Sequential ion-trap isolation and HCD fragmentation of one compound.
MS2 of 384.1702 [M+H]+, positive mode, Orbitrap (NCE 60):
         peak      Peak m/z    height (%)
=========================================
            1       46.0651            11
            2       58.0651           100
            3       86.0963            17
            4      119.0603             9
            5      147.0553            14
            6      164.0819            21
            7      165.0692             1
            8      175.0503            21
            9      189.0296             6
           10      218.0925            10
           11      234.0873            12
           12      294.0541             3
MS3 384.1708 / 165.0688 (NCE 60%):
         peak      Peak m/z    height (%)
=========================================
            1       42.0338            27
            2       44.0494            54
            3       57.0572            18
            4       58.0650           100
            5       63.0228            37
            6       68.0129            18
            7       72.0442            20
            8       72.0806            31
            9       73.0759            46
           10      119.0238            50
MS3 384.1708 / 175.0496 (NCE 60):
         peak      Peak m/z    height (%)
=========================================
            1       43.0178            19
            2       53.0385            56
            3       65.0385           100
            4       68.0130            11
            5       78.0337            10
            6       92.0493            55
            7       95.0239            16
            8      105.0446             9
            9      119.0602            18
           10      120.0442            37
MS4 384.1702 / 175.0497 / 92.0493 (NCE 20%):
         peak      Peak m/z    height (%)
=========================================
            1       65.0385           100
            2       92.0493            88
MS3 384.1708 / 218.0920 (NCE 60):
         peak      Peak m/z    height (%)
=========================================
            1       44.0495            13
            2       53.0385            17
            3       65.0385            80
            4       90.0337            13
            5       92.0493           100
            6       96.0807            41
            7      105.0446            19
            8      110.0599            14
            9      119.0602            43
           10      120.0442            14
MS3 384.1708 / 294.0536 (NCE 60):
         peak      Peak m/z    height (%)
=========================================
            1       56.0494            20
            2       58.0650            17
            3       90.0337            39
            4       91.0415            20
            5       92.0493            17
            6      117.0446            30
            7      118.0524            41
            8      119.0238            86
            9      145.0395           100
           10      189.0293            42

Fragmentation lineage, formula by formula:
C16H26N5O4S+, minus C11H13N3O2 gives C5H13N2O2S+
C16H26N5O4S+, minus C4H14N2 gives C12H12N3O4S+
{"formula": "C16H25N5O4S", "smiles": "CN(C)CCCNS(=O)(=O)c1cc(-c2[nH]ncc2C(=O)N(C)C)oc1C", "name": "5-(4-{[3-(DIMETHYLAMINO)PROPYL]SULFAMOYL}-5-METHYLFURAN-2-YL)-N,N-DIMETHYL-1H-PYRAZOLE-4-CARBOXAMIDE"}
